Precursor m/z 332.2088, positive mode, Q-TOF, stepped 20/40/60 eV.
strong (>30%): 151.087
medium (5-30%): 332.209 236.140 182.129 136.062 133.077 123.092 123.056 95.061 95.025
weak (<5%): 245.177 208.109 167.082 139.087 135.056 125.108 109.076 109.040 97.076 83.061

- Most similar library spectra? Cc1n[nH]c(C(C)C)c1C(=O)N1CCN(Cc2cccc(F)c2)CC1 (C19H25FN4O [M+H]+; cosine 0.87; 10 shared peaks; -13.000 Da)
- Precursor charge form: [M+H]+
- Monoisotopic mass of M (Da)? 331.2008
- Which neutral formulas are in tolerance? C9H27ClFN9O (+1.2 ppm), C17H25N5O2 (+2.1 ppm), C11H27F2N5O4 (-4.8 ppm), C16H29NO6 (+6.1 ppm), C15H24F3N5 (+9.5 ppm); 16 CHNOPSFCl formulas within 10 ppm
- What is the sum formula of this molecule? C17H25N5O2
- Note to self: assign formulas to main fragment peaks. 182.129 C9H16N3O+; 151.087 C8H11N2O+; 123.056 C6H7N2O+
- Structure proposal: CCn1cc(C2CN(C(=O)c3c(C)n[nH]c3C(C)C)CCO2)cn1
